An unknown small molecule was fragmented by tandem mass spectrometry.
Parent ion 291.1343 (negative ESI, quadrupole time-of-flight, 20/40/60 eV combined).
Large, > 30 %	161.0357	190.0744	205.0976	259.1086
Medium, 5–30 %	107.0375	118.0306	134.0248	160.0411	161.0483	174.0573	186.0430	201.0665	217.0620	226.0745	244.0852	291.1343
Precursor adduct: [M-H]-
Q: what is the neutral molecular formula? C15H20N2O4
Report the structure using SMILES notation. COCCC(=O)Nc1ccc(OC)cc1C(=O)NC1CC1
